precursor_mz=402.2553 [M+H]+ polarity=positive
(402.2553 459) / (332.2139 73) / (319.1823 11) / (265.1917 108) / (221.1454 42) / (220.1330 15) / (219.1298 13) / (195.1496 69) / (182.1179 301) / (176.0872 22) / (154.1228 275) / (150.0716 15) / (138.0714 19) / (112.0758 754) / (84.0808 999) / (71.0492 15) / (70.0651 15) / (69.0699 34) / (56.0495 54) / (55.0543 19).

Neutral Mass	401.2479
Formula	C23H32FN3O2
Fragments	182.1179 C10H16NO2+, 112.0758 C6H10NO+, 84.0808 C5H10N+
Smiles	CCCC(=O)N1CCCC(C(=O)N2CCC(N3CCc4cc(F)ccc43)CC2)C1
Instrument	Orbitrap ID-X
Collision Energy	merged NCE 20/45/60
